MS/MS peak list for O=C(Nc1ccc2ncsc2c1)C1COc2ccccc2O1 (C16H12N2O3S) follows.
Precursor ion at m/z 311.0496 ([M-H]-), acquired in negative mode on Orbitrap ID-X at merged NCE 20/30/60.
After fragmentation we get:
93.0339 (82), 108.0210 (2), 109.0288 (19), 121.0289 (84), 149.0238 (100), 311.0497 (33)
